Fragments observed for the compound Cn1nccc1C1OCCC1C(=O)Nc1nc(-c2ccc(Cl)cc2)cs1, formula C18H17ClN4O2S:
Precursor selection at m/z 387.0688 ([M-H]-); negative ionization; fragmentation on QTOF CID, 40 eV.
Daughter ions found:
strong (>30%): 208.995 [C9H6ClN2S-] 219.090 387.070 [C18H16ClN4O2S-]
medium (5-30%): 207.987
weak (<5%): 71.991 149.036 [C7H5N2O2-] 181.985 223.055 250.066 357.058 [C17H14ClN4OS-] 360.058 [C17H15ClN3O2S-]
Ion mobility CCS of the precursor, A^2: 195.2
